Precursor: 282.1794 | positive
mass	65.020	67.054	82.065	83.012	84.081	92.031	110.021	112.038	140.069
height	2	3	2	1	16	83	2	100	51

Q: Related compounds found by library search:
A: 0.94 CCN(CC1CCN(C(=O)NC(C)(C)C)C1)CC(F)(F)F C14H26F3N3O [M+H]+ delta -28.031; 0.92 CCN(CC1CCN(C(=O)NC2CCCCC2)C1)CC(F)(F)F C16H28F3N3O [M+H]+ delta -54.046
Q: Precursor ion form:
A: [M+H]+
Q: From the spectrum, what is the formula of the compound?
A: C12H22F3N3O
Q: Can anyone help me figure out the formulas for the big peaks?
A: 140.069 C5H9F3N+; 112.038 C3H5F3N+; 92.031 C3H4F2N+
Q: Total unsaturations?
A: 2
Q: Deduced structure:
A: CCNC(=O)N1CCC(CN(CC)CC(F)(F)F)C1
Q: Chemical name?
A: N-ethyl-3-{[ethyl(2,2,2-trifluoroethyl)amino]methyl}pyrrolidine-1-carboxamide
Q: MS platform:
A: Bruker timsTOF Pro 2
Q: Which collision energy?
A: 60 eV
Q: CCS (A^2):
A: 155.4
